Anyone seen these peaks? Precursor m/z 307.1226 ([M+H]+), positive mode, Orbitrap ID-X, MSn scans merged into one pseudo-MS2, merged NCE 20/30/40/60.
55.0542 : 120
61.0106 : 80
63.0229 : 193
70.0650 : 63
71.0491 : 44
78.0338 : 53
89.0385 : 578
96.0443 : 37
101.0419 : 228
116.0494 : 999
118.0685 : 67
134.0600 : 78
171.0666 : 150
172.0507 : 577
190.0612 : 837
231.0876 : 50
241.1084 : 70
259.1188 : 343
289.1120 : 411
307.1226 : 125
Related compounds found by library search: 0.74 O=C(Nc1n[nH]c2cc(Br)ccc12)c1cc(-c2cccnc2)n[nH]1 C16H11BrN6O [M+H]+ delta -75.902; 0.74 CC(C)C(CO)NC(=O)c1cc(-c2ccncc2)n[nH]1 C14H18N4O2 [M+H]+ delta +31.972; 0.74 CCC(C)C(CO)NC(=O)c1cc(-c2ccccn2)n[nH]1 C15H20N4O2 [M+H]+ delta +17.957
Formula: C14H18N4O2S
Precursor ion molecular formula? C14H19N4O2S+
Suggested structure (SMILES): CSCCC(CO)NC(=O)c1cc(-c2ccccn2)n[nH]1
